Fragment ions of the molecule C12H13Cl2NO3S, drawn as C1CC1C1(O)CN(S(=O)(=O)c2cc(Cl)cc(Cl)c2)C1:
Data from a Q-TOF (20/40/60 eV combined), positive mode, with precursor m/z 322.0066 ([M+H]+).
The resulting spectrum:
(67.0542,53)
(94.0656,73)
(108.9844,45)
(144.9611,100)
(192.9279,28)
(208.9233,33)
